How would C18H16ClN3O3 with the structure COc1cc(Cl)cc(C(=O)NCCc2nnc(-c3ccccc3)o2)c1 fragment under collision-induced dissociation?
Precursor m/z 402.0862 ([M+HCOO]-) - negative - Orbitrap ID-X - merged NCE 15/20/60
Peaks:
strong (>30%): 44.998 184.016 [C8H7ClNO2-] 356.080 [C18H15ClN3O3-]
medium (5-30%): 41.998 [CNO-] 61.988 117.045 [C7H5N2-]
weak (<5%): 159.056 [C9H7N2O-]
